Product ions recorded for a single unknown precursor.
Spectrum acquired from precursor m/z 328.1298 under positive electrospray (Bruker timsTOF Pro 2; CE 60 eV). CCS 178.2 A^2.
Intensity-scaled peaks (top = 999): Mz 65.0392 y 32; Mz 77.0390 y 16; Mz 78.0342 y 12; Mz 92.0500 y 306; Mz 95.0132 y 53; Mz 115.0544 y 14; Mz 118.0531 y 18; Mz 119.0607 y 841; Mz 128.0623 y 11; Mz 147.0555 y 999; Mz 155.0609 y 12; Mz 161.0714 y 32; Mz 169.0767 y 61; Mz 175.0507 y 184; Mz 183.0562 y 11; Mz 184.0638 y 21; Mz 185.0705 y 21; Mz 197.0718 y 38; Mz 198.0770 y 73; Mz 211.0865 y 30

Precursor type [M+H]+; M(neutral) = 328.1298 - 1.0073 = 327.1225 Da.
How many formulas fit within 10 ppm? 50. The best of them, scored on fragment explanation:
C10H17N9O2S -0.2 ppm, 100%
C17H17N3O4 +1.9 ppm, 100%
C15H22NO5P -3.2 ppm, 100%
C16H22ClNO4 -3.7 ppm, 100%
C15H14FN7O -5.7 ppm, 100%
Fragment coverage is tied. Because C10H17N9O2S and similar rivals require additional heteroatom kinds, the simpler C17H17N3O4 is chosen (+1.9 ppm; RDBE 11).
How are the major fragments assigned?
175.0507 C9H7N2O2+, loss of C8H11NO2
147.0555 C8H7N2O+, loss of C9H11NO3
119.0607 C7H7N2+, loss of C10H11NO4
95.0132 C5H3O2+, loss of C12H15N3O2
92.0500 C6H6N+, loss of C11H12N2O4
65.0392 C5H5+, loss of C12H13N3O4
Proposed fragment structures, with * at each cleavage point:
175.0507 *C(=O)c1ccc2[nH]c(=O)n(C)c2c1
147.0555 *c1ccc2[nH]c(=O)n(C)c2c1
95.0132 *OC(*)c1ccco1
Everything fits Cn1c(=O)[nH]c2ccc(C(=O)N3CCOC(c4ccco4)C3)cc21, a C17H17N3O4 molecule.
